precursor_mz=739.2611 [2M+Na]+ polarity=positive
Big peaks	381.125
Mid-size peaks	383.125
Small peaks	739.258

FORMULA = C19H22N2O3S
INSTRUMENT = Bruker timsTOF Pro 2
COLLISION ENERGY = 20/40/60 eV combined
CCS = 282.6
